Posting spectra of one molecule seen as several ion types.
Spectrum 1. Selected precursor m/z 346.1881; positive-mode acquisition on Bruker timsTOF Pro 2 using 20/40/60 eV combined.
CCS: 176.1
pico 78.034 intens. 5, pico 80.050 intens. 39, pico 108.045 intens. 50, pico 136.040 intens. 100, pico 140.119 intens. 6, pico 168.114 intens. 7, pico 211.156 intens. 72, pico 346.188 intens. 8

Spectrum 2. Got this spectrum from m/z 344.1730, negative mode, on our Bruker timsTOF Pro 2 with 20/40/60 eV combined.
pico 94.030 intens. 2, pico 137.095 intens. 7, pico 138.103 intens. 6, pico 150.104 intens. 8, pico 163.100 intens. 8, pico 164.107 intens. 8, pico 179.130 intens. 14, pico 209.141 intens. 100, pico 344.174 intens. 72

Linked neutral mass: 345.1808 from 346.1881 as [M+H]+; 345.1803 from 344.1730 as [M-H]-
- Which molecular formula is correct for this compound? C17H23N5O3
- Assign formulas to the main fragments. from the [M-H]- precursor, 209.141 C10H17N4O-; 179.130 C9H15N4-; 163.100 C8H11N4-; 150.104 C8H12N3-; 138.103 C7H12N3-
- Best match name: 1-{2-[2-(3-tert-butyl-1H-1,2,4-triazol-5-yl)morpholin-4-yl]-2-oxoethyl}-1,2-dihydropyridin-2-one
- Structure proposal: CC(C)(C)c1n[nH]c(C2CN(C(=O)Cn3ccccc3=O)CCO2)n1
